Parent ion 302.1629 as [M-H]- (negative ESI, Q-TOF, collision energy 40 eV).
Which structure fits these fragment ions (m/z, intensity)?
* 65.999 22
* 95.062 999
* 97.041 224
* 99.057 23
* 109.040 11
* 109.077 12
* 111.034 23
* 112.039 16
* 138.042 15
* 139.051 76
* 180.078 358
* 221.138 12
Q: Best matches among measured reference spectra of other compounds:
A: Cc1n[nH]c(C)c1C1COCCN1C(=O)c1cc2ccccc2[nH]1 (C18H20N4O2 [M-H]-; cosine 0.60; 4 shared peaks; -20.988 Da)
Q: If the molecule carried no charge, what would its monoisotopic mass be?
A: 303.1695
Q: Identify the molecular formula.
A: C15H21N5O2
Q: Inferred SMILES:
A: Cc1cc(NC(=O)C(C)N2CC(n3nc(C)cc3C)C2)on1
